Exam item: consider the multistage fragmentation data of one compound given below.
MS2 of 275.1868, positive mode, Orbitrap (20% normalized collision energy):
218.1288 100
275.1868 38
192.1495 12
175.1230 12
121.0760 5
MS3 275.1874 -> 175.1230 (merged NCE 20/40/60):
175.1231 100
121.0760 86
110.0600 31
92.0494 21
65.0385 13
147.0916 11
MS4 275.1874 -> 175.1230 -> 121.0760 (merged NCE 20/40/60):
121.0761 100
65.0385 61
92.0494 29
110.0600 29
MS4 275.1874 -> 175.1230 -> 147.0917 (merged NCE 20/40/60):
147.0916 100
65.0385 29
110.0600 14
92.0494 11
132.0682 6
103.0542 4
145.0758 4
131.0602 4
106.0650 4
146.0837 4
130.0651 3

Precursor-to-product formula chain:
C15H23N4O+ -(C4H8N2O)-> C11H15N2+ -(C4H6)-> C7H9N2+
C15H23N4O+ -(C4H8N2O)-> C11H15N2+ -(C2H4)-> C9H11N2+
{"adduct": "[M+H]+", "formula": "C15H22N4O", "smiles": "Cc1cccc(N2CCC(NC(=O)NC3CC3)CC2)n1"}
